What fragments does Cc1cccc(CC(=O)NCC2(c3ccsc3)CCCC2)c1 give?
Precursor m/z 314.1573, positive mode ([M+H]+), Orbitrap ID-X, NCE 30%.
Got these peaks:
m/z	Abund	assignment
165.0733	100	C10H13S+
97.0105	78	C5H5S+
105.0698	67	C8H9+
150.0913	50	C9H12NO+
182.0999	34	C10H16NS+
81.0697	17	C6H9+
134.0964	13	C9H12N+
314.1578	12	C19H24NOS+
98.0963	9	C6H12N+
